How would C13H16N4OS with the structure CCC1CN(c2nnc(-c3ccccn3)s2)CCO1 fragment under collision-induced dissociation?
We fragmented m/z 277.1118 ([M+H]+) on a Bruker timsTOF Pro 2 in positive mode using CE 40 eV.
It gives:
[78.0352,31] (C5H4N+); [104.0380,24]; [105.0455,56];
[162.0125,44] (C7H4N3S+); [179.0393,13] (C7H7N4S+); [191.0393,27] (C8H7N4S+);
[205.0547,100] (C9H9N4S+); [217.0551,11] (C10H9N4S+); [223.0658,17] (C9H11N4OS+);
[233.0866,12] (C11H13N4S+); [277.1127,17] (C13H17N4OS+)
